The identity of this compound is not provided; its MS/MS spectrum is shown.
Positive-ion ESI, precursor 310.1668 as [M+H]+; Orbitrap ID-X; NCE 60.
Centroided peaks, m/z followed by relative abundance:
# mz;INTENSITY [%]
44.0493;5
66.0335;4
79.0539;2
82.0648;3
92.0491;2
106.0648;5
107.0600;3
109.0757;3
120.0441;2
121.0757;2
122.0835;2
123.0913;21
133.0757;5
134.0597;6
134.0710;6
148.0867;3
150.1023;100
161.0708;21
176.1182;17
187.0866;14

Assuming [M+H]+, subtracting the adduct gives 310.1668 - 1.0073 = 309.1595 Da for the neutral.
5 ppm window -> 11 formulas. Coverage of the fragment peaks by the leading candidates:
C9H21ClFN9 +0.9 ppm, 33%
C17H19N5O +1.8 ppm, 100%
C14H20FN5O2 -1.9 ppm, 100%
C15H24N3O2P -3.5 ppm, 100%
C16H24ClN3O -4.1 ppm, 100%
Equal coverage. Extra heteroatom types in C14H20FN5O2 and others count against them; C17H19N5O stands (+1.8 ppm, RDBE 11).
Going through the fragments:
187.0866 C11H11N2O+, loss of C6H9N3
176.1182 C10H14N3+, loss of C7H6N2O
161.0708 C9H9N2O+, loss of C8H11N3
150.1023 C8H12N3+, loss of C9H8N2O
134.0710 C7H8N3+, loss of C10H12N2O
133.0757 C8H9N2+, loss of C9H11N3O
107.0600 C6H7N2+, loss of C11H13N3O
66.0335 C4H4N+, loss of C13H16N4O
44.0493 C2H6N+, loss of C15H14N4O
Explained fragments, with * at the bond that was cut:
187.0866 *CCN(CC*)c1nc2ccccc2o1
176.1182 *CCN(CC*)c1ncnc(C)c1C
107.0600 *c1ncnc(C)c1C
It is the C17H19N5O compound drawn as Cc1ncnc(N2CCN(c3nc4ccccc4o3)CC2)c1C.
